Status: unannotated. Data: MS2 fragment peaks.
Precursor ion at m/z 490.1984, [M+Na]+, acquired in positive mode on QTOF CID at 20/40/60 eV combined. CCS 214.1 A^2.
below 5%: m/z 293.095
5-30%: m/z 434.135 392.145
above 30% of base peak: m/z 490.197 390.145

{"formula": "C22H33N3O6S", "smiles": "COc1ccc(S(=O)(=O)N2CCCCC2)cc1NC(=O)C1CCCN1C(=O)OC(C)(C)C"}
